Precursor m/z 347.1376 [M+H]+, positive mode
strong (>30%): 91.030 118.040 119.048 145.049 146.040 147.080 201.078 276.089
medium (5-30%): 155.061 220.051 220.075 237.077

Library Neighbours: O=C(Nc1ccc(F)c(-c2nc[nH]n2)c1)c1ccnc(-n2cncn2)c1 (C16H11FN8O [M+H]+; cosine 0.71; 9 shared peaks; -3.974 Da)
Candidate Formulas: C17H14N8O (+3.7 ppm), C10H21ClF2N6O3 (-8.2 ppm), C16H26O4S2 (+8.9 ppm); 75 CHNOPSFCl formulas within 10 ppm
Formula: C17H14N8O
Smiles: Cc1nc(-c2cccc(NC(=O)c3ccnc(-n4cncn4)c3)c2)n[nH]1
Name: N-[3-(5-methyl-1H-1,2,4-triazol-3-yl)phenyl]-2-(1H-1,2,4-triazol-1-yl)pyridine-4-carboxamide
Instrument: Bruker timsTOF Pro 2
Collision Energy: 60 eV
